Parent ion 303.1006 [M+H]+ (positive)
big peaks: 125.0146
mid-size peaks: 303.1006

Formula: C15H15ClN4O
Diagnostic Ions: 125.0146 = chlorobenzyl
Smiles: CCCc1nnc2c(=O)n(Cc3ccc(Cl)cc3)ccn12
Instrument: Orbitrap ID-X
Collision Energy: NCE 30
